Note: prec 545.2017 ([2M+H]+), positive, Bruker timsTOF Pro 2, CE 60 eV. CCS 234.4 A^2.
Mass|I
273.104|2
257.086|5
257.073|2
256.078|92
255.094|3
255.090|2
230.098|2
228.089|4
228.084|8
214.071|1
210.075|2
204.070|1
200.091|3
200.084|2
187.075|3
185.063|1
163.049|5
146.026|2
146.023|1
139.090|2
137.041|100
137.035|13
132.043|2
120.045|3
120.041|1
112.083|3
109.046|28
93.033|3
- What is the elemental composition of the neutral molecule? C15H13FN2O2
- What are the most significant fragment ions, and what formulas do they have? 163.049 C8H7N2O2+
- Moieties: amide; benzene ring; aryl fluoride
- Canonical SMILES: C(N)(=O)c1cccc(NC(=O)c2cccc(F)c2C)c1
